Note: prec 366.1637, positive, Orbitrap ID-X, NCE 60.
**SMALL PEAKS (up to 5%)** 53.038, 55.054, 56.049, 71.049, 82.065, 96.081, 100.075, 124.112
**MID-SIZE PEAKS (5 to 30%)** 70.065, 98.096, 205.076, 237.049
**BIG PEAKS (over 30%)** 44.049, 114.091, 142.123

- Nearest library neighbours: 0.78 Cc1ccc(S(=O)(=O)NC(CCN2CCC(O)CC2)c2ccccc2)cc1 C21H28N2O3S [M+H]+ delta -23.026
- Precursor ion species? [M+H]+
- Determine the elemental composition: C21H23N3OS
- Report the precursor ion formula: C21H24N3OS+
- What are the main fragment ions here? 237.049 C14H9N2S+, 205.076 C14H9N2+, 142.123 C8H16NO+, 114.091 C6H12NO+, 98.096 C6H12N+, 96.081 C6H10N+, 70.065 C4H8N+, 44.049 C2H6N+
- Present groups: alcohol; tertiary amine; aniline nitrogen; nitrile; benzene ring; piperidine
- Give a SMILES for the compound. N#Cc1ccc2c(c1)N(CCCN1CCC(O)CC1)c1ccccc1S2
- Putative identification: periciazine
